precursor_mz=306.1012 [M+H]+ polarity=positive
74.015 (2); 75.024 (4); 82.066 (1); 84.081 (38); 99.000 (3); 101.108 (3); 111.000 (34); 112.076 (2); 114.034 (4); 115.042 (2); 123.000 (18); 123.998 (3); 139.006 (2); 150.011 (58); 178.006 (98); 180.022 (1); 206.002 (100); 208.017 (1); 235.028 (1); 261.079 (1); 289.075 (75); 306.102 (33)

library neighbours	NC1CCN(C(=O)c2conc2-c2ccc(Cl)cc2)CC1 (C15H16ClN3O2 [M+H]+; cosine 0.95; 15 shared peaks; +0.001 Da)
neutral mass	305.0931
candidate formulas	C7H14F3N5O5 (-2.6 ppm), C15H16ClN3O2 (+2.7 ppm), C10H16FN5O3S (-6.1 ppm), C13H20FNO2S2 (+6.5 ppm), C9H21Cl2N3O4 (+9.9 ppm); 49 CHNOPSFCl formulas within 10 ppm
formula	C15H16ClN3O2
fragments	289.075 C15H14ClN2O2+, 206.002 C10H5ClNO2+, 178.006 C9H5ClNO+, 150.011 C8H5ClN+, 84.081 C5H10N+
diagnostic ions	84.081 = tetrahydropyridinium (piperidine type)
name	1-[3-(4-chlorophenyl)-1,2-oxazole-4-carbonyl]piperidin-3-amine
smiles	NC1CCCN(C(=O)c2conc2-c2ccc(Cl)cc2)C1
instrument	Bruker timsTOF Pro 2
collision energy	20/40/60 eV combined
ccs	174.4
